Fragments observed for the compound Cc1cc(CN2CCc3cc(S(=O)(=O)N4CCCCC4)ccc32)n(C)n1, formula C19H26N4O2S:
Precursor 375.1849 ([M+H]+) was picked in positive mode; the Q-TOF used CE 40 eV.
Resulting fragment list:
Small peaks [<5%]: m/z 97.0766
Mid-size peaks [5-30%]: m/z 279.1169
Big peaks [>30%]: m/z 109.0766,226.1347
